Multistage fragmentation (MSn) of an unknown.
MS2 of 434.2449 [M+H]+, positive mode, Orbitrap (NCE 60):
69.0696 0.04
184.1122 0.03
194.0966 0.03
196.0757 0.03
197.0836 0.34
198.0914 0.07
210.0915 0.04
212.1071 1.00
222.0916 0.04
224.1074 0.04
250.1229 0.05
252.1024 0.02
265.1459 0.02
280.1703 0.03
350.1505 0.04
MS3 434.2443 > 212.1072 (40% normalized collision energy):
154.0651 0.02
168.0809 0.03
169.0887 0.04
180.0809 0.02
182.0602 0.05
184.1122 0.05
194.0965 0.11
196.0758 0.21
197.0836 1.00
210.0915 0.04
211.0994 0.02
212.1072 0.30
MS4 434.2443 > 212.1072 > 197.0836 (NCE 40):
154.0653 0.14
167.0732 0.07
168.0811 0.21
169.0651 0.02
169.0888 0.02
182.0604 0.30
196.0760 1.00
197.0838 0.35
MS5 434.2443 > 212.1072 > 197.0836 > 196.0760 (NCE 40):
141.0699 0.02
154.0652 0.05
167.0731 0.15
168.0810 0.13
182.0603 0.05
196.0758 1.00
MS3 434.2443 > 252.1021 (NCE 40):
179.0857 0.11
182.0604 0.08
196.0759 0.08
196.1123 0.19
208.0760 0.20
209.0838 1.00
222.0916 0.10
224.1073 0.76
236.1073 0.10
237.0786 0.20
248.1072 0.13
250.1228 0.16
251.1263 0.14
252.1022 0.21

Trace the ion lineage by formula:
C26H32N3O3+ -(C12H18N2O2)-> C14H14NO+ -(CH3)-> C13H11NO+ -(H)-> C13H10NO+
C26H32N3O3+ -(C10H18N2O)-> C16H14NO2+
What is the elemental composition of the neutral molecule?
C26H31N3O3
Which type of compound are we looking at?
Benzopyrans / 1-benzopyrans
Putative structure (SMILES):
c12cc3c(cc1[nH]c(C(C)(C)C=C)c2CC1NC(=O)C2CCCN2C1=O)OC(C)(C)C=C3
What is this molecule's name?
Asperversiamide F
